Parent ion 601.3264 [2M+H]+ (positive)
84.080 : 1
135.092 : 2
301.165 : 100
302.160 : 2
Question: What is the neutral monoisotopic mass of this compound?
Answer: 300.1586
Question: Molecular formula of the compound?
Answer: C16H20N4O2
Question: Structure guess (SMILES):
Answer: Cc1cc(C(=O)N(C)CC2CCc3nccn3C2)cc(O)n1
Question: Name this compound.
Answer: 2-hydroxy-N-({5H,6H,7H,8H-imidazo[1,2-a]pyridin-6-yl}methyl)-N,6-dimethylpyridine-4-carboxamide
Question: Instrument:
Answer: Bruker timsTOF Pro 2
Question: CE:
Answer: 20/40/60 eV combined
Question: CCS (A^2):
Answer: 239.7
